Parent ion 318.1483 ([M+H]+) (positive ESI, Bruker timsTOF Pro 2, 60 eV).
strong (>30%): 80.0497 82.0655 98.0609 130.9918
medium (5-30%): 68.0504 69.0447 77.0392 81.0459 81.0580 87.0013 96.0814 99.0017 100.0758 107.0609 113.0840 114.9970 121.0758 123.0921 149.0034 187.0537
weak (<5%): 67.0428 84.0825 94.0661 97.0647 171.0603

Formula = C13H23N3O4S
Smiles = c1nc(S(=O)(=O)N2CC(OC)CC2CO)cn1CC(C)C
